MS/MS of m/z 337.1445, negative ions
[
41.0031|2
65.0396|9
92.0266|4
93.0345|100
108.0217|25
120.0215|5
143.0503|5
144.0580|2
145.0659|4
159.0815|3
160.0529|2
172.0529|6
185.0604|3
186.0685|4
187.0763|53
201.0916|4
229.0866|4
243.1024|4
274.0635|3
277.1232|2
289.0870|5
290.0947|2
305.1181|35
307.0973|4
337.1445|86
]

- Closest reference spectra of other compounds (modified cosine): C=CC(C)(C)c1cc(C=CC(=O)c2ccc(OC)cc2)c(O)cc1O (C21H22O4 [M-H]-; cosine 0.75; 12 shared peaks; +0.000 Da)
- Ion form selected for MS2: [M-H]-
- Formulas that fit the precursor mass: C21H22O4 (-0.1 ppm), C19H24F2OS (+0.5 ppm), C16H25F3O2S (-2.8 ppm), C11H24Cl2N8 (+5.0 ppm); 27 CHNOPSFCl formulas within 5 ppm
- What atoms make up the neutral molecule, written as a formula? C21H22O4
- Major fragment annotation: 305.1181 C20H17O3-, 289.0870 C19H13O3-, 201.0916 C13H13O2-, 187.0763 C12H11O2-, 143.0503 C10H7O-, 120.0215 C7H4O2-, 93.0345 C6H5O-, 65.0396 C5H5-
- From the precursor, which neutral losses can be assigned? CH4O (methanol) to 305.1181
- double_bond_equivalents: 11
- Assign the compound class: Phenylpropanoids and polyketides / Linear 1,3-diarylpropanoids
- Biosynthetic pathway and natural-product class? Shikimates and Phenylpropanoids / Flavonoids / Chalcones
- Can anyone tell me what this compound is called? Licochalcone E
- Propose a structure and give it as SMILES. C=C(C)C(C)c1cc(C=CC(=O)c2ccc(O)cc2)c(OC)cc1O
- Literature-reported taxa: Glycyrrhiza inflata, Glycyrrhiza glabra
- Which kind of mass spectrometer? Orbitrap ID-X, MSn scans merged into one pseudo-MS2
- CE: NCE 20/40/45/60 merged
